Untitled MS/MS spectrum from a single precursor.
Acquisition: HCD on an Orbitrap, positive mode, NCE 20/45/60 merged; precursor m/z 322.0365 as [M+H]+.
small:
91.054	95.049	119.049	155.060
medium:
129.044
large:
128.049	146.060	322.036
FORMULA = C13H6F3N5S
SMILES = n1c(-c2nn3c(C(F)(F)F)nnc3s2)ccc2ccccc12
